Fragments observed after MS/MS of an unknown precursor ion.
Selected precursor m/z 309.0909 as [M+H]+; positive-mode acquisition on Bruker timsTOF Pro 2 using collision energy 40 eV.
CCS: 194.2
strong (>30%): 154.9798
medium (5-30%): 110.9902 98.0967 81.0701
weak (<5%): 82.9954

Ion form [M+H]+; neutral M computed as 309.0909 - 1.0073 = 308.0836.
63 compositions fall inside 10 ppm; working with C14H16N2O4S (+1.8 ppm; RDBE 8).
Major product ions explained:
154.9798 C6H3O3S+, loss of C8H14N2O
110.9902 C5H3OS+, loss of C9H14N2O3
98.0967 C6H12N+, loss of C8H5NO4S
81.0701 C6H9+, loss of C8H8N2O4S
Suggested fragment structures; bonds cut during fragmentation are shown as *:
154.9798 *C(=O)c1ccc(C(=O)O)s1
98.0967 *NC1CCCCC1*
81.0701 *C1CCCCC1*
The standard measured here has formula C14H16N2O4S and structure C1CCCC2NC(=O)CN(C(=O)c3ccc(C(=O)O)s3)C12.
